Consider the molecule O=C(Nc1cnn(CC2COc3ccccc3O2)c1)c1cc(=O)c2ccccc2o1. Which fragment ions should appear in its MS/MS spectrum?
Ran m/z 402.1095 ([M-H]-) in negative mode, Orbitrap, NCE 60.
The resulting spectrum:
101.039|10% C8H5-; 108.020|17% C4H2N3O-; 109.029|7% C6H5O2-; 145.029|100%
